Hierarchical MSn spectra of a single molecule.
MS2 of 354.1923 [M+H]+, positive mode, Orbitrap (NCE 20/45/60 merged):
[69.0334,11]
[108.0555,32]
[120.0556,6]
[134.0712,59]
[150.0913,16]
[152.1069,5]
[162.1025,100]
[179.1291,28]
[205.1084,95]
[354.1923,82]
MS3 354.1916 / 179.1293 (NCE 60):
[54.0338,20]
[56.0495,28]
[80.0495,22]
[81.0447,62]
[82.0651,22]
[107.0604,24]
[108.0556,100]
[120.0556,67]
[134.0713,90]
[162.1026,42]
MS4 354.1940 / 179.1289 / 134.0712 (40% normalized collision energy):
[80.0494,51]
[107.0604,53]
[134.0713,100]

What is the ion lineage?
C19H24N5O2+, minus C10H9NO2 gives C9H15N4+, minus C2H7N gives C7H8N3+
1. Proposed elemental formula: C19H23N5O2
2. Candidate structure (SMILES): C1CCC(NC(=O)C2CCOC2c2cccnc2)CN1c1cccnn1
